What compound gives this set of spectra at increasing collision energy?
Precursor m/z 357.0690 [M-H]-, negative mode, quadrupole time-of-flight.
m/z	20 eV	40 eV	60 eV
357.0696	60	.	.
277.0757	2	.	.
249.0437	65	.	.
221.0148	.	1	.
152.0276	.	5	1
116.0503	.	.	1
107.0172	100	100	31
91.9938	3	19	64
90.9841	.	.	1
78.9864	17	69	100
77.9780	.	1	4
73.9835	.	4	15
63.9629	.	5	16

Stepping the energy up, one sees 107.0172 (C3H7O2S-) lose its lead to 78.9864 (CH3O2S-).
Question: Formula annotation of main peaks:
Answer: 249.0437 C12H10ClN2O2-; 107.0172 C3H7O2S-; 91.9938 C2H4O2S-; 78.9864 CH3O2S-; 73.9835 C2H2OS-; 63.9629 O2S-
Question: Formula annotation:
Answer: C15H19ClN2O4S
Question: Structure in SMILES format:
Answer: CC(C(=O)NC1CCCN(c2ccccc2Cl)C1=O)S(C)(=O)=O
